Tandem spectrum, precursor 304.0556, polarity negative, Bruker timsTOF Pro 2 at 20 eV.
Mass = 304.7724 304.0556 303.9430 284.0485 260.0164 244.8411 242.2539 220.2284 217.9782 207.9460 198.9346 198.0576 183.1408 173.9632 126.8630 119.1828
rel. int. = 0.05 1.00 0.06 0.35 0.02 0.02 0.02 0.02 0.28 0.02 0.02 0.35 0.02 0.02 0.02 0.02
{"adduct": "[M-H]-", "neutral_mass": "305.0630", "formula": "C13H14ClF2NO3", "precursor_ion": "C13H13ClF2NO3-", "fragments": "284.0485 C13H12ClFNO3-", "neutral_losses": "FH (hydrogen fluoride) to 284.0485", "groups": "amide, phenol, alcohol, benzene ring, piperidine, aryl chloride", "smiles": "O=C(c1cc(O)ccc1Cl)N1CCC(F)(F)C(CO)C1", "name": "4-chloro-3-[4,4-difluoro-3-(hydroxymethyl)piperidine-1-carbonyl]phenol"}
